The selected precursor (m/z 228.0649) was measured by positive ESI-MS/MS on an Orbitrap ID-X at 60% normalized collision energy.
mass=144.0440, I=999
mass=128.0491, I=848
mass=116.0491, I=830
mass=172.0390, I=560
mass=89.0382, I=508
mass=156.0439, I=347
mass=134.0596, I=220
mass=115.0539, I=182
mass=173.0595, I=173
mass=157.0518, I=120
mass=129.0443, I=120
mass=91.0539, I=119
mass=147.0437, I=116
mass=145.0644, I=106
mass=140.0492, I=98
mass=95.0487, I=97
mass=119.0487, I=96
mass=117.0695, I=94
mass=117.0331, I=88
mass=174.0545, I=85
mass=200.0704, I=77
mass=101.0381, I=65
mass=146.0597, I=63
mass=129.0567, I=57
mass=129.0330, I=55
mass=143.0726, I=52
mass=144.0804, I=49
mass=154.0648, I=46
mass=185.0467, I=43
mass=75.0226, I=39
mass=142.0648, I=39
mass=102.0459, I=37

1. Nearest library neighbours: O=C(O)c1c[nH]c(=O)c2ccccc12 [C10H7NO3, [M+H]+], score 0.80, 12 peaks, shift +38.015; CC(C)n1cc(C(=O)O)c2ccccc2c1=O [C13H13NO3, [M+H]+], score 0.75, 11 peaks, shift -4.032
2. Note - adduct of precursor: [M+H-H2O]+
3. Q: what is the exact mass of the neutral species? 245.0688
4. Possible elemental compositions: C7H12N5O3P (+1.7 ppm), C13H11NO4 (-2.5 ppm), C8H11F4NO3 (+2.8 ppm), C14H12FNS (+3.0 ppm); 7 CHNOPSFCl formulas within 5 ppm
5. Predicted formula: C13H11NO4
6. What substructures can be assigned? carboxylic acid; benzene ring
7. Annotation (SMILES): OC(=O)c1c[nH]cc1-c1ccc2c(c1)OCCO2
